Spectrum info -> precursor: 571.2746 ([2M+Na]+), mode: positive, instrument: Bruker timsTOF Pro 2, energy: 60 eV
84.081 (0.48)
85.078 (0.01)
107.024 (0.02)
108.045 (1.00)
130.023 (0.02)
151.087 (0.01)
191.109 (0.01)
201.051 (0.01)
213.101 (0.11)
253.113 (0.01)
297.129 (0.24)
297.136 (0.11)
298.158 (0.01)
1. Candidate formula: C14H18N4O2
2. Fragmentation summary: 108.045 C6H6NO+; 84.081 C5H10N+
3. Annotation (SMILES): Cc1nc(C(C)(NC(=O)c2c[nH]cc2C)C2CC2)no1
